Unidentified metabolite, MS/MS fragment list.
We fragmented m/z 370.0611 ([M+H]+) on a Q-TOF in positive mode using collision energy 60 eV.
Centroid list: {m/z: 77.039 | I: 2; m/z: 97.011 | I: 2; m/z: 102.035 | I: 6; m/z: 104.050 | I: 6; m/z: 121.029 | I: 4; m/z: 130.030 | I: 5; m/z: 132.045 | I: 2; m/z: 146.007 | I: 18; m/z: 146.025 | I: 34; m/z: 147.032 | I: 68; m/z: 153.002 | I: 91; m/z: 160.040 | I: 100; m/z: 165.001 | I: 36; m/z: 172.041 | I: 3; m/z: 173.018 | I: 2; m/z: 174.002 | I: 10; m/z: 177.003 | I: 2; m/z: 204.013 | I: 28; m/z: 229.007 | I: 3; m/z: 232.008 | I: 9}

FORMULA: C16H11N5O4S
SMILES: n1c(Cc2noc(C)n2)noc1-c1csc(-c2ccc3c(c2)OCO3)n1
